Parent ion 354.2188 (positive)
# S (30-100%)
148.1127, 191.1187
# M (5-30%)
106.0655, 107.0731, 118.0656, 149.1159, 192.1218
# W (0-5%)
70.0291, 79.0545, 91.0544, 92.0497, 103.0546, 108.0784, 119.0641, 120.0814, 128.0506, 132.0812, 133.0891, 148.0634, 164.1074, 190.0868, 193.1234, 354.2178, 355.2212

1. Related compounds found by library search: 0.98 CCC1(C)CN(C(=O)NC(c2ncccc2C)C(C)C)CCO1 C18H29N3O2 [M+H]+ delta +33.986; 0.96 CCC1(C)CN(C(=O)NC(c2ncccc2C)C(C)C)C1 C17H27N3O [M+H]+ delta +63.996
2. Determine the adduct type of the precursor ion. [M+H]+
3. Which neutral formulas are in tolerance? C18H28FN3O3 (+0.2 ppm), C16H30F3N3S (+0.8 ppm), C19H32NO3P (-1.3 ppm), C21H27N3O2 (+3.4 ppm); 29 CHNOPSFCl formulas within 10 ppm
4. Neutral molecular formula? C21H27N3O2
5. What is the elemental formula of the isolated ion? C21H28N3O2+
6. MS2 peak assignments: 191.1187 C11H15N2O+, 190.0868 C11H12NO2+, 148.1127 C10H14N+, 133.0891 C9H11N+, 132.0812 C9H10N+, 118.0656 C8H8N+, 107.0731 C7H9N+, 106.0655 C7H8N+
7. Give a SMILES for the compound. Cc1cccnc1C(NC(=O)N1CCOCC1c1ccccc1)C(C)C
8. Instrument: Bruker timsTOF Pro 2
9. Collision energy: 20/40/60 eV combined
10. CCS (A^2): 184.2
